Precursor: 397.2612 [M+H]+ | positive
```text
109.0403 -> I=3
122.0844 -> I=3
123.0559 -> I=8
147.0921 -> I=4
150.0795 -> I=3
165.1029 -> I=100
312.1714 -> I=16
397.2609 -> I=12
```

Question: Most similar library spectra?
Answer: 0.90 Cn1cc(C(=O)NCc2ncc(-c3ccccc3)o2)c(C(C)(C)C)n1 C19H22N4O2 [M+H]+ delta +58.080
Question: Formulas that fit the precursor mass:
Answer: C18H35F3N4S (+1.2 ppm), C23H32N4O2 (+3.5 ppm), C22H36O6 (+6.9 ppm); 43 CHNOPSFCl formulas within 10 ppm
Question: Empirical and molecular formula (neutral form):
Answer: C23H32N4O2
Question: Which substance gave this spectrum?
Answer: 3-tert-butyl-1-methyl-N-(3-methylphenyl)-N-[2-oxo-2-(piperidin-1-yl)ethyl]-1H-pyrazole-4-carboxamide
Question: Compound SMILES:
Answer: Cc1cccc(N(CC(=O)N2CCCCC2)C(=O)c2cn(C)nc2C(C)(C)C)c1
Question: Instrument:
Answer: Bruker timsTOF Pro 2
Question: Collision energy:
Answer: 20/40/60 eV combined
